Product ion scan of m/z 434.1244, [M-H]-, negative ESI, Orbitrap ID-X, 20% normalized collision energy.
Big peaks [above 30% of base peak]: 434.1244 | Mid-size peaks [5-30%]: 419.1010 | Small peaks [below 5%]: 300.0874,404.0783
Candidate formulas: C24H21NO7 (-0.3 ppm), C18H22FN7OS2 (+1.3 ppm), C13H26FN3O10S (-1.4 ppm), C20H23ClFN5OS (+4.8 ppm), C26H15F2N5 (+4.9 ppm); 101 CHNOPSFCl formulas within 5 ppm
Neutral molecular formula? C24H21NO7
Write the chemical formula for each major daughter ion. 419.1010 C23H17NO7-
Annotation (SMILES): o1c(NC(=O)c2ccco2)c(-c2cc(OC)c(OC)c(OC)c2)c(=O)c2cccc(C)c12
